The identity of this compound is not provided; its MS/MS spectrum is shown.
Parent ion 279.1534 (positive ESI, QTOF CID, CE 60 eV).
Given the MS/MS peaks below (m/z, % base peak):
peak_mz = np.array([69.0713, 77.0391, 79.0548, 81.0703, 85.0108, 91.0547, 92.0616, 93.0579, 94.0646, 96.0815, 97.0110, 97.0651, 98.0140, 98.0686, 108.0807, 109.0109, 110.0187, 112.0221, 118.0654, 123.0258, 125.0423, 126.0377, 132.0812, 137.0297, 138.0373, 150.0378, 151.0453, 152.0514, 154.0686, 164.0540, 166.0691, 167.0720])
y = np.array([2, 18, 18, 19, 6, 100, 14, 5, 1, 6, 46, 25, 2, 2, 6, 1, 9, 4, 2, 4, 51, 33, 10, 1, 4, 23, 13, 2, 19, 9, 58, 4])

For [M+H]+ the neutral molecule weighs 279.1534 - 1.0073 = 278.1461.
10 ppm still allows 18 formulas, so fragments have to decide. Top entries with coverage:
C12H23FN2O2S -1.1 ppm, 53%
C15H22N2OS +3.0 ppm, 97%
C17H20F2O -7.5 ppm, 38%
C17H23ClO +8.6 ppm, 38%
C8H19FN8S +8.6 ppm, 88%
Chosen: C15H22N2OS. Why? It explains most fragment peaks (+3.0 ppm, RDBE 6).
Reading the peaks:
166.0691 C9H12NS+, loss of C6H11NO
126.0377 C6H8NS+, loss of C9H15NO
125.0423 C7H9S+, loss of C8H14N2O
97.0651 C6H9O+, loss of C9H14N2S
97.0110 C5H5S+, loss of C10H18N2O
Likely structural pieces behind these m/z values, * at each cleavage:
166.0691 *CC1CCCc2sc(C)nc21
126.0377 *CCc1sc(C)nc1*
97.0651 *C(=O)C1CC1(C)C
Record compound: 2,2-dimethyl-N-[(2-methyl-4,5,6,7-tetrahydro-1,3-benzothiazol-4-yl)methyl]cyclopropane-1-carboxamide [C15H22N2OS] c12sc(C)nc1C(CNC(=O)C1CC1(C)C)CCC2
